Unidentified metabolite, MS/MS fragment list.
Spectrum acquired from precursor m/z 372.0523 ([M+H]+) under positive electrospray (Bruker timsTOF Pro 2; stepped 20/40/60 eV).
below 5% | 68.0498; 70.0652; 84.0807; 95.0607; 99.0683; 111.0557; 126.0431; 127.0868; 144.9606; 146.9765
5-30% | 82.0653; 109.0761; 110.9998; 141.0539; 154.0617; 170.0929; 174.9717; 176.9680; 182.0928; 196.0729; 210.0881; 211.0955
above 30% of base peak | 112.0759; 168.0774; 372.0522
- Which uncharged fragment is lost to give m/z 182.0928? C7H4Cl2O2
- Which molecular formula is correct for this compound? C15H15Cl2N3O4
- DBE: 9
- Give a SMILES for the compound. O=C(COc1ccc(Cl)cc1Cl)N1CCC(c2n[nH]c(=O)o2)CC1
